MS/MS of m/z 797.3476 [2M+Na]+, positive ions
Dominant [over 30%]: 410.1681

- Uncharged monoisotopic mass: 387.1794
- Based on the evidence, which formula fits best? C20H25N3O5
- Looking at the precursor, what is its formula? C40H50N6NaO10+
- What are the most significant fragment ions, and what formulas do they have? 410.1681 C20H25N3NaO5+
- Instrument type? Bruker timsTOF Pro 2
- Energy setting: stepped 20/40/60 eV
- Collision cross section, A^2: 276.9
